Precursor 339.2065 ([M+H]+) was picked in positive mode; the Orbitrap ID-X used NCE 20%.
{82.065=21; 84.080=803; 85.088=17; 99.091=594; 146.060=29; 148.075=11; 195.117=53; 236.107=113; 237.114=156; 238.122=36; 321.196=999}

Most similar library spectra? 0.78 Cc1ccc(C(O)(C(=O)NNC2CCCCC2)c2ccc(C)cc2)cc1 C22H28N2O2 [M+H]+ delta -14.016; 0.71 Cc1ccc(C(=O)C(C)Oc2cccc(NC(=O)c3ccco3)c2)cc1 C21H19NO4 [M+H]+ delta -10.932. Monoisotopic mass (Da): 338.1994. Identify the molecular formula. C21H26N2O2. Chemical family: Benzene and substituted derivatives / Diphenylmethanes. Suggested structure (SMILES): Cc1cccc(C(O)(C(=O)NN2CCCCC2)c2cccc(C)c2)c1.
